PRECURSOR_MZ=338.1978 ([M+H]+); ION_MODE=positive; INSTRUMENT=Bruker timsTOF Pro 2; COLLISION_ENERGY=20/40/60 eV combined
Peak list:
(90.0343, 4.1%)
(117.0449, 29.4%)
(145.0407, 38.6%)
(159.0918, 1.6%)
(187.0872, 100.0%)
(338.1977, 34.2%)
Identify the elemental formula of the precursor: C19H24N5O+. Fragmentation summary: 187.0872 C11H11N2O+, 145.0407 C8H5N2O+, 117.0449 C7H5N2+, 90.0343 C6H4N+. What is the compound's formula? C19H23N5O. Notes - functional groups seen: amide, benzene ring, piperidine, imidazole, pyrazole. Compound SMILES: CC(C)n1cnc2cc(C(=O)N3CCCC(c4ccn[nH]4)C3)ccc21. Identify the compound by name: 1-(propan-2-yl)-5-[3-(1H-pyrazol-5-yl)piperidine-1-carbonyl]-1H-1,3-benzodiazole.
